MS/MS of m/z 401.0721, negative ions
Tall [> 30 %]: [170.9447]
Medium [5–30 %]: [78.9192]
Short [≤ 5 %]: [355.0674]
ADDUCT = [M+HCOO]-
FORMULA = C15H21BrN2O3
FRAGMENTS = 355.0674 C15H20BrN2O3-, 170.9447 C6H4BrO-, 78.9192 Br-
SMILES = NC1CCCC1C(=O)NCC(O)COc1ccccc1Br
NAME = 2-amino-N-[3-(2-bromophenoxy)-2-hydroxypropyl]cyclopentane-1-carboxamide
INSTRUMENT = Bruker timsTOF Pro 2
COLLISION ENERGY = stepped 20/40/60 eV
CCS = 186.9
